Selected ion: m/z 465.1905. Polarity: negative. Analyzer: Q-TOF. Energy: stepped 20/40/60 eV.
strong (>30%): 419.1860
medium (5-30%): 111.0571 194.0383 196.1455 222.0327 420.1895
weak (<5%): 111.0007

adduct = [M+HCOO]-
candidate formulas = C11H27ClF2N10O3 (-0.3 ppm), C21H29ClN4O3 (-1.2 ppm), C19H34ClN2O4P (-5.2 ppm), C15H35ClFN4O2PS (+7.6 ppm); 140 CHNOPSFCl formulas within 10 ppm
formula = C21H29ClN4O3
groups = amide, urea, benzene ring, piperidine, piperazine, aryl chloride
smiles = O=C(NCCCC(=O)N1CCN(C(=O)N2CCCCC2)CC1)c1ccc(Cl)cc1
